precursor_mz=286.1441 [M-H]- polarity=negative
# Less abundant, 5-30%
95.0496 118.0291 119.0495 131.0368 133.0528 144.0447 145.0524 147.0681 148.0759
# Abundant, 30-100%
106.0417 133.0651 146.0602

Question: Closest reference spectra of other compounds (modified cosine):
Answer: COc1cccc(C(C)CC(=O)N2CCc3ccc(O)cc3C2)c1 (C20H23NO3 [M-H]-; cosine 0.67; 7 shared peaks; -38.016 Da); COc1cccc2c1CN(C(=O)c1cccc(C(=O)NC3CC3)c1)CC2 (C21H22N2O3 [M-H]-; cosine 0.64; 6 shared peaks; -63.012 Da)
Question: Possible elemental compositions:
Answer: C7H19F2N7O3 (-1.3 ppm), C17H21NO3 (-2.7 ppm), C10H18FN7O2 (+2.7 ppm), C9H23ClFN5O2 (-3.7 ppm); 9 CHNOPSFCl formulas within 5 ppm
Question: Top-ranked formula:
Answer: C17H21NO3
Question: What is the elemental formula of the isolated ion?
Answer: C17H20NO3-
Question: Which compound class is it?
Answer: Benzenoids > Benzene and substituted derivatives > Phenethylamines
Question: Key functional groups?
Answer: phenol, alcohol, secondary amine, benzene ring
Question: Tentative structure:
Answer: CC(NCCc1ccc(O)cc1)C(O)c1ccc(O)cc1
Question: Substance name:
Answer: ritodrine
Question: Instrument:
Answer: Orbitrap ID-X
Question: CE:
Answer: 60% (normalized)
